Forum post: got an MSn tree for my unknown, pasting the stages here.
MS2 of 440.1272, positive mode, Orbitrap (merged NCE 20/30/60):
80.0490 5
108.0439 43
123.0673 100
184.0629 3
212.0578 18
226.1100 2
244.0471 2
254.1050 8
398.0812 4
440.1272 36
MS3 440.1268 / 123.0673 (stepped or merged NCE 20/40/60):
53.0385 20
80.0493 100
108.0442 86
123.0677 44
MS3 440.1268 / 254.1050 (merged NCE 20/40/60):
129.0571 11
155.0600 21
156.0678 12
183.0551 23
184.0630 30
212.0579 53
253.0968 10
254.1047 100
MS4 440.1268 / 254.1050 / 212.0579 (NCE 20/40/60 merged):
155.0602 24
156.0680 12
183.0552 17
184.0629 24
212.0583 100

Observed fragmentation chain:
C22H22N3O5S+, minus C15H13N2O4S gives C7H9NO+
Adduct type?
[M+H]+
Empirical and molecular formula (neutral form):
C22H21N3O5S
What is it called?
N-(2-methoxyphenyl)-10-oxo-11-propyl-10,11-dihydropyrido[3,2-b][1,4]benzoxazepine-8-sulfonamide
Proposed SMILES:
CCCN1C(=O)c2cc(S(=O)(=O)Nc3ccccc3OC)ccc2Oc2cccnc21
